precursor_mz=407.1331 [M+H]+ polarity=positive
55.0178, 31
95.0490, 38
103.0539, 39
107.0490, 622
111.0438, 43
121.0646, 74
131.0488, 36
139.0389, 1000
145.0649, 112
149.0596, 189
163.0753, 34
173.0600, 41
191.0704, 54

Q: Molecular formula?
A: C20H22O9
Q: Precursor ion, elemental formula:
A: C20H23O9+
Q: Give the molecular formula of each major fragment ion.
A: 191.0704 C11H11O3+; 149.0596 C9H9O2+; 139.0389 C7H7O3+; 121.0646 C8H9O+; 107.0490 C7H7O+
Q: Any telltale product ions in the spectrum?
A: 107.0490 = hydroxybenzyl
Q: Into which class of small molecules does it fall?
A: Flavonoids / Flavonoid glycosides
Q: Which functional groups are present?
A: phenol, alcohol, benzene ring
Q: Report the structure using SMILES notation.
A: c1cc(O)ccc1C1Oc2cc(OC3OC(CO)C(O)C3O)cc(O)c2CC1O
Q: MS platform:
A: Orbitrap ID-X
Q: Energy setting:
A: NCE 60
